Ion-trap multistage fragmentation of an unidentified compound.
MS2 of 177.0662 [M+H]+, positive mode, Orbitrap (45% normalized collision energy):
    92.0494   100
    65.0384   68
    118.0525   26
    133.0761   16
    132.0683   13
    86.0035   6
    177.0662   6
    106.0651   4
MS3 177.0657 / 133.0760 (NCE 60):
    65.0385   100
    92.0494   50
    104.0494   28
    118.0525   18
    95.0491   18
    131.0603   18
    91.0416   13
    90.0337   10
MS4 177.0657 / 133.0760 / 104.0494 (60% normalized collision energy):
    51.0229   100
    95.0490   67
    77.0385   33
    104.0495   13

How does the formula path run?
C9H9N2O2+, minus CO2 gives C8H9N2+, minus CH3N gives C7H6N+
- What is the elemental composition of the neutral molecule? C9H8N2O2
- Structure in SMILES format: Cn1nc2ccccc2c1C(=O)O
